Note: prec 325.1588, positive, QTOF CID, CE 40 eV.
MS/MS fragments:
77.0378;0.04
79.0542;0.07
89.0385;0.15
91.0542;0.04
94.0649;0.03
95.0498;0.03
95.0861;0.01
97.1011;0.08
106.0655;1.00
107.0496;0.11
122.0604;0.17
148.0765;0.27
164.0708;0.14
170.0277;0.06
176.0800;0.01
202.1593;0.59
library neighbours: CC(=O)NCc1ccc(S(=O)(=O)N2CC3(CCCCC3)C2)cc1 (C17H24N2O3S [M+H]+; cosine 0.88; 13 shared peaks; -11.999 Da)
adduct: [M+H]+
formula: C16H24N2O3S
fragments: 148.0765 C9H10NO+, 106.0655 C7H8N+, 97.1011 C7H13+, 89.0385 C7H5+, 79.0542 C6H7+
diagnostic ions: 91.0542 = benzyl/tropylium; 77.0378 = phenyl
rdbe: 6
smiles: CC(=O)NCc1ccc(S(=O)(=O)NCC2CCCCC2)cc1
name: N-({4-[(cyclohexylmethyl)sulfamoyl]phenyl}methyl)acetamide
